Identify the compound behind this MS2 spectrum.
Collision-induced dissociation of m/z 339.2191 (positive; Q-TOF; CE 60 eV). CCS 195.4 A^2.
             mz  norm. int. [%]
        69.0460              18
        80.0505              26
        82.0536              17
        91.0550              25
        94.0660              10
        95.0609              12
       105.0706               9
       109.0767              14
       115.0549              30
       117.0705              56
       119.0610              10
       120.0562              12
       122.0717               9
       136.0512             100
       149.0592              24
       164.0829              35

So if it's [M+H]+, the molecule itself is 339.2191 - 1.0073 = 338.2118 Da.
24 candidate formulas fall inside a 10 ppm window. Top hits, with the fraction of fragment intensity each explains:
C17H27FN4O2 +0.1 ppm, 85%
C18H31N2O2P -1.5 ppm, 47%
C20H26N4O +3.4 ppm, 85%
C17H30N4OS -6.5 ppm, 85%
Parsimony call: C20H26N4O (+3.4 ppm, RDBE 10) beats C17H27FN4O2, which covers the fragments equally but needs more heteroatom kinds.
Assign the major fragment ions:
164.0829 C8H10N3O+, loss of C12H17N
136.0512 C6H6N3O+, loss of C14H21N
117.0705 C9H9+, loss of C11H18N4O
115.0549 C9H7+, loss of C11H20N4O
80.0505 C5H6N+, loss of C15H21N3O
Rough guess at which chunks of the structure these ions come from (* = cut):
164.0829 *C(=O)Nc1cn(C)nc1C1CC1
The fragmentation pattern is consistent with Cn1cc(NC(=O)NCC2CCc3ccccc3CC2)c(C2CC2)n1, formula C20H26N4O.
